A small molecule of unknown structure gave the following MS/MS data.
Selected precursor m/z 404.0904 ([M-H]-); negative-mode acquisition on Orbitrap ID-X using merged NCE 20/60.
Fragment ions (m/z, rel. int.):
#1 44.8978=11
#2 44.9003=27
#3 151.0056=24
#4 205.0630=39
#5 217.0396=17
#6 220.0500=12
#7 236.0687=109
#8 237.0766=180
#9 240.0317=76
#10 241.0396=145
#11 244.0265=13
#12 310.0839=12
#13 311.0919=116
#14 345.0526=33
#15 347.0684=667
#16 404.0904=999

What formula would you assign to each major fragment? 347.0684 C19H12ClN4O-, 345.0526 C19H10ClN4O-, 311.0919 C19H11N4O-, 237.0766 C13H9N4O-
Peak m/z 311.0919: C19H11N4O-
Anyone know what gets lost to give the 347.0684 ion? C2H3NO
What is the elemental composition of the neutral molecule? C21H16ClN5O2
Top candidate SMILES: CNC(=O)c1cc(C(=O)c2ccc3nc(Nc4ccc(Cl)cc4)[nH]c3c2)ccn1
Molecule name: 4-{2-[(4-CHLOROPHENYL)AMINO]-1H-1,3-BENZODIAZOLE-5-CARBONYL}-N-METHYLPYRIDINE-2-CARBOXAMIDE
